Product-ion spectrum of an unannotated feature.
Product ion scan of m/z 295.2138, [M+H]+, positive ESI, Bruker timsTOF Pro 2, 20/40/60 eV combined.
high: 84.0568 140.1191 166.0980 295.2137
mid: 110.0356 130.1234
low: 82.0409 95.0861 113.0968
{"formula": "C15H26N4O2", "smiles": "CCCCn1nccc1NC(=O)NC(C)C1CCOCC1"}
